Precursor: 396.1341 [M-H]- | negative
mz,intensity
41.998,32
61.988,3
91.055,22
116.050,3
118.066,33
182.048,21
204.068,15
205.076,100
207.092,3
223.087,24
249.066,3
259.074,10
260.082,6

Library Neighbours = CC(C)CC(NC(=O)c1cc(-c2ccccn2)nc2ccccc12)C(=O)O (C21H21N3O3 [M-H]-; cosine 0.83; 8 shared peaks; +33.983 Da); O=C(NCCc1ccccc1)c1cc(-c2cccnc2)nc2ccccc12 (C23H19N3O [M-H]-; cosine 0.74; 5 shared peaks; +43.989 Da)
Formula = C24H19N3O3
Precursor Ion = C24H18N3O3-
Diagnostic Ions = 41.998 = cyanate
Smiles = N(C(=O)c1cc(-c2ccccn2)nc2ccccc12)C(Cc1ccccc1)C(=O)O
Instrument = Orbitrap ID-X
Collision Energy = 60% (normalized)
